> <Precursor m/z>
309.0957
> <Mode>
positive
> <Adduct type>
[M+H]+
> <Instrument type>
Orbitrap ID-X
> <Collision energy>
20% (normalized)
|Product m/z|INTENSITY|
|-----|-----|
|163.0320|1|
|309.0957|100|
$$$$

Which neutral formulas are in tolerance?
C14H11F3N4O (-0.2 ppm), C12H8N10O (+0.5 ppm), C11H20F4OS2 (-2.4 ppm), C13H18F2O4S (-3.1 ppm), C7H8F4N10 (+4.8 ppm); 30 CHNOPSFCl formulas within 5 ppm
Formula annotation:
C14H11F3N4O
